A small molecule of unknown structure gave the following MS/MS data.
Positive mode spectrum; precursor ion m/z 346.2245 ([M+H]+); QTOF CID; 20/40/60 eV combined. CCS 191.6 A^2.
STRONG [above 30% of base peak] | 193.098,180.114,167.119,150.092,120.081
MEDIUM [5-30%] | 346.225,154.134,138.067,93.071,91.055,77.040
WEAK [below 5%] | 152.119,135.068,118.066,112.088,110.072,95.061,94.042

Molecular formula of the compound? C18H27N5O2
Propose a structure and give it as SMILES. COc1c(C)cnc(CNC(=O)Nc2c(C)nn(C(C)C)c2C)c1C
Exam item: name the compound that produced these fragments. 3-[3,5-dimethyl-1-(propan-2-yl)-1H-pyrazol-4-yl]-1-[(4-methoxy-3,5-dimethylpyridin-2-yl)methyl]urea
